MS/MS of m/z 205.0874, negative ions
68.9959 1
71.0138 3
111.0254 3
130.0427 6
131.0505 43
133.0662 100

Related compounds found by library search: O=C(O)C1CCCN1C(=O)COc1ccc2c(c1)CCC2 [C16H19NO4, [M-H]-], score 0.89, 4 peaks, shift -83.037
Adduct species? [M-H]-
Calc. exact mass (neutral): 206.0943
Q: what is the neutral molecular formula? C12H14O3
Best-matching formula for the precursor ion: C12H13O3-
What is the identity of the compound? 2-(2,3-dihydro-1H-inden-5-yloxy)propanoic acid
Report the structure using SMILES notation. CC(Oc1ccc2c(c1)CCC2)C(=O)O
Instrument: Orbitrap ID-X
CE: NCE 60%
